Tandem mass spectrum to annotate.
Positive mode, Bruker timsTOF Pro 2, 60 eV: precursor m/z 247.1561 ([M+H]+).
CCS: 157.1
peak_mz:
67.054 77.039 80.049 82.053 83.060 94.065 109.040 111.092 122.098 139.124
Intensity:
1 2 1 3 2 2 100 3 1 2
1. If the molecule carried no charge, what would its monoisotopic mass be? 246.1481
2. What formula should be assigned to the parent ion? C13H19N4O+
3. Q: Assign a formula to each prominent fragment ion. 111.092 C6H11N2+, 109.040 C5H5N2O+
4. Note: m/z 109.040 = C5H5N2O+
5. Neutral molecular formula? C13H18N4O
6. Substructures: pyrazole
7. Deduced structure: CCC1(c2noc(-c3cc(C)[nH]n3)n2)CCCC1
